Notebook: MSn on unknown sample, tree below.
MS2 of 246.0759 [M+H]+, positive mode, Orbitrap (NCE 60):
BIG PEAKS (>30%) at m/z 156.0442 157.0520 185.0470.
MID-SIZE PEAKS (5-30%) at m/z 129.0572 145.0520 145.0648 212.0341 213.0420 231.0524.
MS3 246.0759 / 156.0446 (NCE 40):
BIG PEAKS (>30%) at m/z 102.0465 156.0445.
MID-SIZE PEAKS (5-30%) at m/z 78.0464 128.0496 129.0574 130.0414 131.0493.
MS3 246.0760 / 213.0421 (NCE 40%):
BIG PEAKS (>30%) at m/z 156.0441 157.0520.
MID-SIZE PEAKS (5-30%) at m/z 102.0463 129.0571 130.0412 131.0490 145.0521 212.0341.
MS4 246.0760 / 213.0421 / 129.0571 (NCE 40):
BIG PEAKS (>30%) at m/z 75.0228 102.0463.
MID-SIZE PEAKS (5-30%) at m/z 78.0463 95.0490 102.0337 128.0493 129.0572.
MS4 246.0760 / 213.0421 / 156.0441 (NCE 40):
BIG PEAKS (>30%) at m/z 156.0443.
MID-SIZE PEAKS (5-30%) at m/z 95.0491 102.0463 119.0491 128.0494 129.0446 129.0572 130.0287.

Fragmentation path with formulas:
C13H12NO4+, minus C3H6O3 gives C10H6NO+
C13H12NO4+, minus CH5O gives C12H7NO3+, minus C2HO2 gives C10H6NO+
Q: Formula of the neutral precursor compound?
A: C13H11NO4
Q: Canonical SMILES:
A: COc1ccccc1-c1ccc(C(=O)O)c(=O)[nH]1
Q: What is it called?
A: 6-(2-methoxyphenyl)-2-oxo-1,2-dihydropyridine-3-carboxylic acid
